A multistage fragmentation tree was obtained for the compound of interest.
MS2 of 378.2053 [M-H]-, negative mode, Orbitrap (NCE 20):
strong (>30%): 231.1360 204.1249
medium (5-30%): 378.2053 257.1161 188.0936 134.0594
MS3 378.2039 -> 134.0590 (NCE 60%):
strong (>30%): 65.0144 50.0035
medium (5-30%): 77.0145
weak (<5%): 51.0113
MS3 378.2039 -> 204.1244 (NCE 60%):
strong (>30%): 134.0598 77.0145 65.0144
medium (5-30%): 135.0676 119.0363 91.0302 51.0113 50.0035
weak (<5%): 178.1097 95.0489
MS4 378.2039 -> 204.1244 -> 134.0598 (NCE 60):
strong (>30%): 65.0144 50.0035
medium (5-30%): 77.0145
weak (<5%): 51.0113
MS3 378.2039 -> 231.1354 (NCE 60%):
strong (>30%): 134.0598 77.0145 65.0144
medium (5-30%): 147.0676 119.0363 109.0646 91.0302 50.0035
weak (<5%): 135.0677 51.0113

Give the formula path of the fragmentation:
C20H24N7O- -(C14H18N3O)-> C6H6N4-
C20H24N7O- -(C10H10N2O)-> C10H14N5- -(C4H8N)-> C6H6N4-
C20H24N7O- -(C9H9NO)-> C11H15N6-
Formula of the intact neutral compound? C20H25N7O. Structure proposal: CCc1ccc(NC(=O)N2CCN(c3cnn4c(CC)nnc4c3)CC2)cc1. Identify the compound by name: 4-{3-ETHYL-[1,2,4]TRIAZOLO[4,3-B]PYRIDAZIN-7-YL}-N-(4-ETHYLPHENYL)PIPERAZINE-1-CARBOXAMIDE.
